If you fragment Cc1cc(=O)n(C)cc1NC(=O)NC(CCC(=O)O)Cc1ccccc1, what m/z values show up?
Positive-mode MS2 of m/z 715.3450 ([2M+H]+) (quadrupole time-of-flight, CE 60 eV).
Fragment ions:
117.069 / 5 C9H9+
159.077 / 3 C6H11N2O3+
165.066 / 100 C8H9N2O2+
176.108 / 9 C11H14NO+
177.091 / 3 C11H13O2+
194.118 / 23 C11H16NO2+
